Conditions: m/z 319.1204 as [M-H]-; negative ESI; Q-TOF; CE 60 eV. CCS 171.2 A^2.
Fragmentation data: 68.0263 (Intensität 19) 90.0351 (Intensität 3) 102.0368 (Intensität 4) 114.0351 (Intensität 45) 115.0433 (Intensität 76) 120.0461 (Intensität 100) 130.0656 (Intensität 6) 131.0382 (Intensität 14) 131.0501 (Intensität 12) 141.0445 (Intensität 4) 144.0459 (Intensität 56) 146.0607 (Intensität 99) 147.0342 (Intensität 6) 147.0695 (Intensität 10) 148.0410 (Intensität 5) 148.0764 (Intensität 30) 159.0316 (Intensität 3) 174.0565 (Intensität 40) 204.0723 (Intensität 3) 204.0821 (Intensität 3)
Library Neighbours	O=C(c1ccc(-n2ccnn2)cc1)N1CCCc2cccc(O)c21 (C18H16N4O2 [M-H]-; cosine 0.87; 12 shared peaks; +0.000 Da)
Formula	C18H16N4O2
Smiles	O=C(c1cccc(-n2ccnn2)c1)N1CCCc2cccc(O)c21
Name	1-[3-(1H-1,2,3-triazol-1-yl)benzoyl]-1,2,3,4-tetrahydroquinolin-8-ol
